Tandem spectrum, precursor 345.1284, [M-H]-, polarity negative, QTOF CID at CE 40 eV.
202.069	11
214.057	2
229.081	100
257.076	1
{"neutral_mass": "346.1351", "candidate_formulas": "C18H19F5O (+0.2 ppm), C18H22N2O3S (+1.6 ppm), C20H20F2O3 (-6.9 ppm), C13H26ClF2N2O2P (-9.2 ppm); 79 CHNOPSFCl formulas within 10 ppm", "formula": "C18H22N2O3S", "precursor_ion": "C18H21N2O3S-", "rdbe": "9", "smiles": "Cc1sc(NC(=O)C(C)(O)C(C)O)nc1-c1ccc2c(c1)CCC2"}
